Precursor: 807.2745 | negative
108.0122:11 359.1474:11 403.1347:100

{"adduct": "[2M-H]-", "formula": "C20H24N2O5S", "smiles": "CCS(=O)(=O)NCc1ccc(C(=O)N(CC(=O)O)Cc2ccc(C)cc2)cc1", "instrument": "Bruker timsTOF Pro 2", "collision_energy": "40 eV", "ccs": "275.7"}
